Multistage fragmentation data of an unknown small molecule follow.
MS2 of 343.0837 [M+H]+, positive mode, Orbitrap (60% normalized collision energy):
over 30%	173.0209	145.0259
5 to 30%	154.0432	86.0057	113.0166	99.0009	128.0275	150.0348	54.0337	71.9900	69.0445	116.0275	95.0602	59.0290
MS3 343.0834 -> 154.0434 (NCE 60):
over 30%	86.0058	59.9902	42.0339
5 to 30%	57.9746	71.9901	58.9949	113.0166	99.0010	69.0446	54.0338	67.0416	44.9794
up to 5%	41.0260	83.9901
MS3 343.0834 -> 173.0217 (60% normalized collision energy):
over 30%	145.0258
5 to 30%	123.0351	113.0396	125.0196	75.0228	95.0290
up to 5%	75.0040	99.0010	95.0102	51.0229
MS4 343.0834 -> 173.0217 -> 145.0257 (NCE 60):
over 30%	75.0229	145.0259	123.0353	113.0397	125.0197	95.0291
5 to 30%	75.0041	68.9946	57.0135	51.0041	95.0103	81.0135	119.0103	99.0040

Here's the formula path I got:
C14H14F3N4OS+ -(C8H6F3NO)-> C6H8N3S+
C14H14F3N4OS+ -(C6H10N4S)-> C8H4F3O+ -(CO)-> C7H4F3+
1. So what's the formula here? C14H13F3N4OS
2. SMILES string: Cc1nnc(N2CC(NC(=O)c3ccccc3C(F)(F)F)C2)s1
